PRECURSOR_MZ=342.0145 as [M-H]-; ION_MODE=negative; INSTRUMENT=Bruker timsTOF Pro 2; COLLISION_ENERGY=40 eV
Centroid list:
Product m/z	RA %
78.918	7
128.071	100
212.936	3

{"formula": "C14H15BrFNO3", "precursor_ion": "C14H14BrFNO3-", "smiles": "CC1(C(=O)O)CCN(C(=O)Cc2ccc(F)c(Br)c2)C1"}
